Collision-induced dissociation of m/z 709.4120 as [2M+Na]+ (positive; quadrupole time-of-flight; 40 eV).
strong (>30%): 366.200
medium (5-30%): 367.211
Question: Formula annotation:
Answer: C17H25N7O
Question: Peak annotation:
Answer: 366.200 C17H25N7NaO+
